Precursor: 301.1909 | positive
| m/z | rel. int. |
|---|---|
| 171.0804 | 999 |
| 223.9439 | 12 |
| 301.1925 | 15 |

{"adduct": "[M+H]+", "formula": "C18H24N2O2", "rdbe": "8", "smiles": "COc1ccc2ccccc2c1CNCCN1CCOCC1", "instrument": "Orbitrap ID-X", "collision_energy": "NCE 20%"}
